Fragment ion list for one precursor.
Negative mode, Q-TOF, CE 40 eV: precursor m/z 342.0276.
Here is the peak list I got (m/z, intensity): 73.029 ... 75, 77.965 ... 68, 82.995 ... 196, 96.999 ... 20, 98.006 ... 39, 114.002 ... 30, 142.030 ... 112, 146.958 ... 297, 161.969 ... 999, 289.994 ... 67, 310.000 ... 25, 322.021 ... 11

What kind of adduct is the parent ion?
[M-H]-
What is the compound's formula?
C14H14FNO4S2
Suggested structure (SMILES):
COC(=O)CC(NS(=O)(=O)c1ccsc1)c1ccc(F)cc1
